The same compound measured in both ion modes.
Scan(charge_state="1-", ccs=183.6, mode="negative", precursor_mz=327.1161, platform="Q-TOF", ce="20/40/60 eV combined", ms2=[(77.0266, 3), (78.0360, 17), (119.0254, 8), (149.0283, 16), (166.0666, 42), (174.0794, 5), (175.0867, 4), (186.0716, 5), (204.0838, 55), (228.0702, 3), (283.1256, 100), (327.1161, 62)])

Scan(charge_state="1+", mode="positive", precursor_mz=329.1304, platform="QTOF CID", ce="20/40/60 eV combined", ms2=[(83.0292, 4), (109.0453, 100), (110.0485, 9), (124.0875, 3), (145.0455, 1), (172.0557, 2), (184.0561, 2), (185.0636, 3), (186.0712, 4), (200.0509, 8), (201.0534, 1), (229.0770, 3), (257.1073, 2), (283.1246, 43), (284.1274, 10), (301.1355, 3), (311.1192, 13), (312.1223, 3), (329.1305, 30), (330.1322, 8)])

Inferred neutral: 328.1234 from 327.1161 as [M-H]-, 328.1231 from 329.1304 as [M+H]+
{"formula": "C18H17FN2O3", "fragments": "from the [M+H]+ precursor, 311.1192 C18H16FN2O2+; 283.1246 C17H16FN2O+; 229.0770 C13H10FN2O+; 186.0712 C12H9FN+; 109.0453 C7H6F+", "name": "4-[(cyclopropylmethyl)[(4-fluorophenyl)methyl]carbamoyl]pyridine-2-carboxylic acid", "smiles": "c1(F)ccc(CN(CC2CC2)C(=O)c2ccnc(C(=O)O)c2)cc1"}
